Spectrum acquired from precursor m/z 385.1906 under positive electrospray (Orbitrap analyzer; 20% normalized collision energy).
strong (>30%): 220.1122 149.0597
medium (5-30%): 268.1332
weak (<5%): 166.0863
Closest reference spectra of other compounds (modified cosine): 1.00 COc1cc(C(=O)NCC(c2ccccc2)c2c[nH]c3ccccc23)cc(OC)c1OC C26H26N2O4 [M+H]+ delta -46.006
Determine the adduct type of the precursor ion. [M+H]+
So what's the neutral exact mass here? 384.1838
Predicted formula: C25H24N2O2
What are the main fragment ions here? 268.1332 C17H18NO2+; 220.1122 C16H14N+; 149.0597 C9H9O2+
Candidate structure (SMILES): CCOc1ccc(C(=O)NCC(c2ccccc2)c2c[nH]c3ccccc23)cc1
